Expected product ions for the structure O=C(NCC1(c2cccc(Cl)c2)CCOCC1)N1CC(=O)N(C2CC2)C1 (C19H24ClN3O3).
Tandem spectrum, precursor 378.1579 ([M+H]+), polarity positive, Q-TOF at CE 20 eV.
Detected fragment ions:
* 70.0661;151
* 99.0924;34
* 127.0870;980
* 163.0316;48
* 191.0633;68
* 209.0737;53
* 252.0795;94
* 309.1006;1000
* 378.1581;168
